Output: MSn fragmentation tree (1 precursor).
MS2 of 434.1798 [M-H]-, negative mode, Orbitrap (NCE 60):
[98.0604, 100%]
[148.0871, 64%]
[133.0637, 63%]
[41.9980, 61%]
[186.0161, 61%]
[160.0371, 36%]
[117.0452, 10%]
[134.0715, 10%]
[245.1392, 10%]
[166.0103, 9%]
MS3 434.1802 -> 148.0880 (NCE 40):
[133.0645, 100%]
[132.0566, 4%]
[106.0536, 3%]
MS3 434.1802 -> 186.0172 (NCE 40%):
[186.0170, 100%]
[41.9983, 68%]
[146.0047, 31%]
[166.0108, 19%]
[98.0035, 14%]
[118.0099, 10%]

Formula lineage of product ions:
C21H23F3N5O2- -(C13H13F3N2O2)-> C8H10N3-
C21H23F3N5O2- -(C13H20N4O)-> C8H3F3NO-
Q: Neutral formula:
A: C21H24F3N5O2
Q: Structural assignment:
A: Cn1c(CNC(=O)C2CCC2)nc2c1CN(C(=O)Nc1ccc(C(F)(F)F)cc1)CC2
